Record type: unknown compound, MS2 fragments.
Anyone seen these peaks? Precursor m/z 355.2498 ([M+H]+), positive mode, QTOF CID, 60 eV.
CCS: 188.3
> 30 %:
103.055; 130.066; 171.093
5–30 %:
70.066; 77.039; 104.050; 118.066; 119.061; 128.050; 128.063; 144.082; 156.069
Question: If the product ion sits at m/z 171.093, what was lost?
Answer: C10H20N2O
Question: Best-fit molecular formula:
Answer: C21H30N4O
Question: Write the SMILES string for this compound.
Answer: C1CCOC1CN1CCC(NCc2cn(-c3ccccc3)nc2C)CC1
